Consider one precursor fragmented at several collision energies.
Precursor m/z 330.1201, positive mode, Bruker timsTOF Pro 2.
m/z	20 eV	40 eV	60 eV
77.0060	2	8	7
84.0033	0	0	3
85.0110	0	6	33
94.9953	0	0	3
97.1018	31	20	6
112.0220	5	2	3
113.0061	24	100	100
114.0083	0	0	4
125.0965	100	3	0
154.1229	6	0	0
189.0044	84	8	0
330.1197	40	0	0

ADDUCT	[M+H]+
FORMULA	C15H23NO3S2
SMILES	CCS(=O)(=O)c1ccc(CNC(=O)CC2CCCCC2)s1
NAME	2-cyclohexyl-N-{[5-(ethanesulfonyl)thiophen-2-yl]methyl}acetamide
